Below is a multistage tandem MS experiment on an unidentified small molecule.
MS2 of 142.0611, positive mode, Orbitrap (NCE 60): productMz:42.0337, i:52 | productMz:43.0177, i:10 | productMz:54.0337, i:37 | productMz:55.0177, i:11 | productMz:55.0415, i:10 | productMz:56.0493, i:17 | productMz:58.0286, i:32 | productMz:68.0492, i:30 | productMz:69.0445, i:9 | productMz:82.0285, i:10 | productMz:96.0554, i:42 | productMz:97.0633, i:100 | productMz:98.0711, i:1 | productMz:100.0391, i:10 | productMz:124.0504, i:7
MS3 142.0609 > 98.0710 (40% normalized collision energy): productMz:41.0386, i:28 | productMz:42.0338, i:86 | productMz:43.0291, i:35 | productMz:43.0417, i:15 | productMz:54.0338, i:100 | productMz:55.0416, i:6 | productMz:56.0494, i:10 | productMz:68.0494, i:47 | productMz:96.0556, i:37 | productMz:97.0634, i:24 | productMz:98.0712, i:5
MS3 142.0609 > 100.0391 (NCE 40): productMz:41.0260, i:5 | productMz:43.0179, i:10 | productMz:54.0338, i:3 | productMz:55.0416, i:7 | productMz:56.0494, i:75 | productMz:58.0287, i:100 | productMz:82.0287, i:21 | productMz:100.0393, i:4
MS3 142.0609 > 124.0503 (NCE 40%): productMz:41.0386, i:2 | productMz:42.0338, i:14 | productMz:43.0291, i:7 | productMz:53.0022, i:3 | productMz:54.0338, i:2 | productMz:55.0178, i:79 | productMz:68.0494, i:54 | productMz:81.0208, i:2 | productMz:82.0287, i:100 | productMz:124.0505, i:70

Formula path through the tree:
C5H8N3O2+ -(CO2)-> C4H8N3+
C5H8N3O2+ -(CH2N2)-> C4H6NO2+
C5H8N3O2+ -(H2O)-> C5H6N3O+
- Name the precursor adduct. [M+H]+
- State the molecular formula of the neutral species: C5H7N3O2
- Structural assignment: Cn1nncc1CC(=O)O
